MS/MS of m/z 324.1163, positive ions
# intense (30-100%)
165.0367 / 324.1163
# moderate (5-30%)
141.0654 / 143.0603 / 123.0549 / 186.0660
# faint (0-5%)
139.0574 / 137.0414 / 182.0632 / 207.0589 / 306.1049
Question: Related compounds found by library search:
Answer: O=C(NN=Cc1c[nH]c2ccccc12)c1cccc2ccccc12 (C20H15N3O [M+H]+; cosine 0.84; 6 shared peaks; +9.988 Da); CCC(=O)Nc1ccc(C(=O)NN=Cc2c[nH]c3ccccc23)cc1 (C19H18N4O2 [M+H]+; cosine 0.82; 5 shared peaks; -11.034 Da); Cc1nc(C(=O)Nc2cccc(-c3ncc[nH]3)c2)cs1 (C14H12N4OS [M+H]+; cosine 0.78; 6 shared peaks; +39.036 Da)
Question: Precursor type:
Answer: [M+H]+
Question: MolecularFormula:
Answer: C18H17N3OS
Question: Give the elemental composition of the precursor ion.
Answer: C18H18N3OS+
Question: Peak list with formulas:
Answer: 186.0660 C10H8N3O+, 165.0367 C9H9OS+, 143.0603 C9H7N2+, 139.0574 C8H11S+
Question: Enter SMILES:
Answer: O=C(NN=Cc1c[nH]c2ccccc12)c1csc2c1CCCC2
Question: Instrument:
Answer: Orbitrap ID-X
Question: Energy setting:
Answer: 20% (normalized)
